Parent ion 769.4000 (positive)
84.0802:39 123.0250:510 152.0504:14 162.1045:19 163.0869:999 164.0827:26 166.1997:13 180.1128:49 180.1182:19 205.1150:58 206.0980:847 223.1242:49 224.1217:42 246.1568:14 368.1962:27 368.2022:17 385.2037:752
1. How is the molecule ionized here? [2M+H]+
2. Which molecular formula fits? C21H25FN4O2
3. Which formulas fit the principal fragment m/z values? 385.2037 C21H26FN4O2+, 223.1242 C12H16FN2O+, 206.0980 C12H13FNO+, 180.1128 C9H14N3O+, 163.0869 C9H11N2O+, 84.0802 C5H10N+
4. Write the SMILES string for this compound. CC1CCc2n[nH]c(C(=O)NC3CCN(C(=O)c4ccccc4F)CC3)c2C1
5. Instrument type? Bruker timsTOF Pro 2
6. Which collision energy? 60 eV
7. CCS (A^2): 282.6
